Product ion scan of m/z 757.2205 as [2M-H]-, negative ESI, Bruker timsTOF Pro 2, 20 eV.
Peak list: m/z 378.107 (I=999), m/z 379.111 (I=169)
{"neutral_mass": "379.1144", "formula": "C18H16F3N3O3", "fragments": "378.107 C18H15F3N3O3-", "rdbe": "11"}
